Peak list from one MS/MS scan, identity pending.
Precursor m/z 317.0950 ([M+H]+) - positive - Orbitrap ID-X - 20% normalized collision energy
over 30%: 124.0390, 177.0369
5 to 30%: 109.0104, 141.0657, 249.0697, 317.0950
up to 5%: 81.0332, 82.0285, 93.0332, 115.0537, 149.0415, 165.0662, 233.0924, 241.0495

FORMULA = C16H16N2O3S
SMILES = Cc1noc(C)c1C(=O)NCC(c1ccco1)c1cccs1
NAME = N-[2-(furan-2-yl)-2-(thiophen-2-yl)ethyl]-3,5-dimethyl-1,2-oxazole-4-carboxamide
